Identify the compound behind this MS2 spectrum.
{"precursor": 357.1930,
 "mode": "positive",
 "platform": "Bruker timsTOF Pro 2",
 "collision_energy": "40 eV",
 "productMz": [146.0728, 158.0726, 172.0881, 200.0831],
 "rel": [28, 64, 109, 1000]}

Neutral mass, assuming [M+H]+: 357.1930 - 1.0073 = 356.1857 Da.
With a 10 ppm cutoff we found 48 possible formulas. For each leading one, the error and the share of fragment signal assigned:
C16H25FN4O4 -0.7 ppm, 100%
C17H29N2O4P -2.2 ppm, 100%
C19H24N4O3 +2.5 ppm, 100%
C18H29ClN2O3 -2.7 ppm, 100%
Tied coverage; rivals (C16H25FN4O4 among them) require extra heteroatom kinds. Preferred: C19H24N4O3, +2.5 ppm, RDBE 10.
Product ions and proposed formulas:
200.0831 C11H10N3O+, loss of C8H15NO2
172.0881 C10H10N3+, loss of C9H15NO3
158.0726 C9H8N3+, loss of C10H17NO3
Fragment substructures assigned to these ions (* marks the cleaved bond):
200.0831 *C(=O)CCc1nncn1-c1ccccc1
172.0881 *CCc1nncn1-c1ccccc1
158.0726 *Cc1nncn1-c1ccccc1
Taken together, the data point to 3-{1-[3-(4-phenyl-4H-1,2,4-triazol-3-yl)propanoyl]piperidin-3-yl}propanoic acid (C19H24N4O3; O=C(O)CCC1CCCN(C(=O)CCc2nncn2-c2ccccc2)C1).
